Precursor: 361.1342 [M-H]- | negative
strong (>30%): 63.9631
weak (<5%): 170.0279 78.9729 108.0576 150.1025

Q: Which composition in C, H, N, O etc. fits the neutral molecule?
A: C17H22N4O3S
Q: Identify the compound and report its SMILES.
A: Cc1cc(N2CCCC(NS(=O)(=O)Cc3ccccc3)C2=O)n(C)n1
Q: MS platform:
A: Bruker timsTOF Pro 2
Q: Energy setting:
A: 60 eV
Q: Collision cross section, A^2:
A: 186.3
